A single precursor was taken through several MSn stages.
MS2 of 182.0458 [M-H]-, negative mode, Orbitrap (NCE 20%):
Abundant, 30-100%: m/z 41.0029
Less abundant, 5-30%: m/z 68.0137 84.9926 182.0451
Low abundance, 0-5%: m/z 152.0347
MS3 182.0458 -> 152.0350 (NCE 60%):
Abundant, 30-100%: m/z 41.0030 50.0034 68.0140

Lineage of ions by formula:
C8H8NO4- -(CH2O)-> C7H6NO3-
Formula: C8H9NO4
Smiles: CC1(c2nocc2C(=O)O)COC1
Name: 3-(3-methyloxetan-3-yl)-1,2-oxazole-4-carboxylic acid
